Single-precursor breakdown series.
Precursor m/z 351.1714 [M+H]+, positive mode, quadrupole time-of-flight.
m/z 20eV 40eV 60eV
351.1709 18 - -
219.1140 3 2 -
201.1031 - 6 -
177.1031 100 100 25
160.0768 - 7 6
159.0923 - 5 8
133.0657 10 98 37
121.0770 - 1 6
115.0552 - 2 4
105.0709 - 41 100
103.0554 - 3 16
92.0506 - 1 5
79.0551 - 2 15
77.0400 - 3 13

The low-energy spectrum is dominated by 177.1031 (C10H13N2O+), the high-energy spectrum by 105.0709 (C8H9+).
FRAGMENTS: 177.1031 C10H13N2O+, 133.0657 C9H9O+, 105.0709 C8H9+, 103.0554 C8H7+, 79.0551 C6H7+, 77.0400 C6H5+
FORMULA: C21H22N2O3
SMILES: O=C1CCCN1c1cccc(NC(=O)CC2CCOc3ccccc32)c1
